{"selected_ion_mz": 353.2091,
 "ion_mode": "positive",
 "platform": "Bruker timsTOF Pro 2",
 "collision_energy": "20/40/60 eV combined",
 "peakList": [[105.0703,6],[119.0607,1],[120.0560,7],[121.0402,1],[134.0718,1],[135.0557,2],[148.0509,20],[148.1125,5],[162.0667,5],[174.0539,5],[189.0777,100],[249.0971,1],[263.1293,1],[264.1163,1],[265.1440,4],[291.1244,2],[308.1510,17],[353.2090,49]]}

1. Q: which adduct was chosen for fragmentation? [M+H]+
2. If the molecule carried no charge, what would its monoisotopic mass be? 352.2012
3. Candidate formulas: C16H33FN2OS2 (0.0 ppm), C19H24N6O (+1.9 ppm), C17H29N4O2P (-2.8 ppm), C21H30F2S (-5.1 ppm); 36 CHNOPSFCl formulas within 10 ppm
4. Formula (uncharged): C19H24N6O
5. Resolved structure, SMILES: CN(C)Cc1ccccc1CNC(=O)c1cn(C)nc1-c1cnn(C)c1
